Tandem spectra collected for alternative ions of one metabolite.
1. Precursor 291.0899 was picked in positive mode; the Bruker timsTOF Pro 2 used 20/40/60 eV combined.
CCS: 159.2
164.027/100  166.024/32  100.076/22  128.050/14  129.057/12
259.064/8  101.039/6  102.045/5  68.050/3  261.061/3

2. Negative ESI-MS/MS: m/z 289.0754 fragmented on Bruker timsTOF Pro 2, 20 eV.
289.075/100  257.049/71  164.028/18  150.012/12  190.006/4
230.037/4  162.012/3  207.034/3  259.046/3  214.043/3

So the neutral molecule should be 290.0826 from 291.0899 as [M+H]+; 290.0827 from 289.0754 as [M-H]-.
Top-ranked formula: C15H15ClN2O2. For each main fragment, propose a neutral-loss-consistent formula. from the [M-H]- precursor, 257.049 C14H10ClN2O-; 230.037 C13H9ClNO-; 190.006 C10H5ClNO-; 164.028 C9H7ClN-; 150.012 C8H5ClN-. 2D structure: C#CC(COC)NC(=O)Cc1c[nH]c2cccc(Cl)c12.
